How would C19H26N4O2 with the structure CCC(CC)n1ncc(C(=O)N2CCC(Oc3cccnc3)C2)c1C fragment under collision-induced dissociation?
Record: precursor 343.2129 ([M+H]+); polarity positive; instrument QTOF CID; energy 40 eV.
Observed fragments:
70.066(2) 96.045(53) 109.040(100) 178.098(15) 179.118(17) 248.176(2)
